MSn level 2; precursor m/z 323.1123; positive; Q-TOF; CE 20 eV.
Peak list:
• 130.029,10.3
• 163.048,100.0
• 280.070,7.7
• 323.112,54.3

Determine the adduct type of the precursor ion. [M+H]+. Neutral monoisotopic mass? 322.1041. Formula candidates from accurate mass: C9H21ClF2N4O2S (+2.6 ppm), C15H13F3N4O (+2.7 ppm), C12H22N2O4S2 (+9.1 ppm); 64 CHNOPSFCl formulas within 10 ppm. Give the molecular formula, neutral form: C15H13F3N4O. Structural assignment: CN(Cc1nccn1CC(F)(F)F)C(=O)c1cccc(C#N)c1. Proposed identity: 3-cyano-N-methyl-N-{[1-(2,2,2-trifluoroethyl)-1H-imidazol-2-yl]methyl}benzamide.
